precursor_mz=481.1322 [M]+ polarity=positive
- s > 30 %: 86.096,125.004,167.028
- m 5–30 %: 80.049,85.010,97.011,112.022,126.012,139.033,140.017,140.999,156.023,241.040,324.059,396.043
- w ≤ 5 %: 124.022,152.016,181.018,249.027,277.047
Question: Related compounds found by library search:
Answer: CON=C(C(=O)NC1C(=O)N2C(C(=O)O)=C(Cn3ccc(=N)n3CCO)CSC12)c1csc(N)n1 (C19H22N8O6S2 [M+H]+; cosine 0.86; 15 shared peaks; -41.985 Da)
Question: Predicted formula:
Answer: C19H25N6O5S2+
Question: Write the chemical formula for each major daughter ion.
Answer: 324.059 C12H14N5O2S2+, 167.028 C7H7N2OS+, 140.017 C6H6NOS+, 139.033 C6H7N2S+, 126.012 C4H4N3S+, 125.004 C4H3N3S+, 112.022 C5H6NS+, 86.096 C5H12N+
Question: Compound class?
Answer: Beta lactams
Question: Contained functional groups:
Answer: carboxylic acid; amide; lactam; quaternary ammonium; thioether; pyrrolidine; thiazole
Question: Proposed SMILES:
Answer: CON=C(C(=O)NC1C(=O)N2C(C(=O)O)=C(C[N+]3(C)CCCC3)CSC12)c1csc(N)n1
Question: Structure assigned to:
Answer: cefepime
Question: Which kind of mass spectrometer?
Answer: Orbitrap ID-X
Question: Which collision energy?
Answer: stepped or merged NCE 15/20/60
